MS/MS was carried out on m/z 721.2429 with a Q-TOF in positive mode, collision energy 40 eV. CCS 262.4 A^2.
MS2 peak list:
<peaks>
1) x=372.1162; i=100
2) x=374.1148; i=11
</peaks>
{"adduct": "[2M+Na]+", "formula": "C17H20FN3O2S", "precursor_ion": "C34H40F2N6NaO4S2+", "rdbe": "9"}
